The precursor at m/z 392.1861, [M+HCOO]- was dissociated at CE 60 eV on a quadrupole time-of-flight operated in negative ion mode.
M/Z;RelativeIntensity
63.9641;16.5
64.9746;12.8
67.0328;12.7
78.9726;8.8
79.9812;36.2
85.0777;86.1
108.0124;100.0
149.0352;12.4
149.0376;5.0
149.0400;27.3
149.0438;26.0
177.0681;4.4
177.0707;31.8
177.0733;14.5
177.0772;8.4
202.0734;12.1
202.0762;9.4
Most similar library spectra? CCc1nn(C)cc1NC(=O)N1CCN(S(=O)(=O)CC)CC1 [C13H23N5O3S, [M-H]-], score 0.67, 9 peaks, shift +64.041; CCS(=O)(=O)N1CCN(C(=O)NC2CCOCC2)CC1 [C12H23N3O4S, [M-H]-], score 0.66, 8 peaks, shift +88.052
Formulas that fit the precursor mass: C15H29N3O4S (+0.1 ppm), C18H26ClN5 (+0.6 ppm), C10H27ClFN7O3 (+8.9 ppm), C9H27FN7O4P (+9.4 ppm); 34 CHNOPSFCl formulas within 10 ppm
Formula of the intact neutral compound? C15H29N3O4S
Fragment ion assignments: 108.0124 C2H6NO2S-; 85.0777 C4H9N2-; 79.9812 H2NO2S-; 78.9726 HNO2S-; 63.9641 O2S-
Connectivity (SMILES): CCS(=O)(=O)N1CCN(C(=O)NC2CC(C)(C)OC2(C)C)CC1
